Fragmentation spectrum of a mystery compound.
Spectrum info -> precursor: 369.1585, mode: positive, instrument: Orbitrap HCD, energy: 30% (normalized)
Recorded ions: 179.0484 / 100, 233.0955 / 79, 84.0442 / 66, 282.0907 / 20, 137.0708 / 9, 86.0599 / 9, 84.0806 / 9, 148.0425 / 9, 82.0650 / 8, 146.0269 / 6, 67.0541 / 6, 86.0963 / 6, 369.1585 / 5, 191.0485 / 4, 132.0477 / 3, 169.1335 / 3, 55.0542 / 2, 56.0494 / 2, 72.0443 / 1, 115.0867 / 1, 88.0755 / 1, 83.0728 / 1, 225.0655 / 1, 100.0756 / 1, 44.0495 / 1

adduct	[M+H]+
neutral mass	368.1518
precursor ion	C16H25N4O4S+
fragments	282.0907 C12H16N3O3S+; 233.0955 C9H17N2O3S+; 179.0484 C5H11N2O3S+; 137.0708 C7H9N2O+; 84.0442 C4H6NO+
neutral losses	C4H9NO (morpholine) to 282.0907
formula	C16H24N4O4S
rdbe	7
groups	sulfonamide; morpholine; pyrrolidine
smiles	O=S(=O)(N1CCOCC1)N1CCC(COc2ccc(C3CC3)nn2)C1
